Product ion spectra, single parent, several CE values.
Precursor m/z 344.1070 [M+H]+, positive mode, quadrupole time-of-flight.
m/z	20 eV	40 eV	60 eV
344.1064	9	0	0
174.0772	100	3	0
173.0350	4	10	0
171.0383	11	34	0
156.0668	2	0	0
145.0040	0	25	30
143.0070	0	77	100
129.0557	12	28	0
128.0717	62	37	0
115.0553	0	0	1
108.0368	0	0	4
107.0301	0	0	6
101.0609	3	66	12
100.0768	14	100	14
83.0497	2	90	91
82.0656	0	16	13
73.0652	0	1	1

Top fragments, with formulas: 174.0772 C7H12NO4+; 171.0383 C9H9ClF+; 129.0557 C6H9O3+; 128.0717 C6H10NO2+; 101.0609 C5H9O2+; 100.0768 C5H10NO+; 83.0497 C5H7O+; 82.0656 C5H8N+
Which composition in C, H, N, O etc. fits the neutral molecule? C16H19ClFNO4
What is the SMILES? CC1CC(C(=O)NC(C)(C)c2cccc(Cl)c2F)OC1C(=O)O
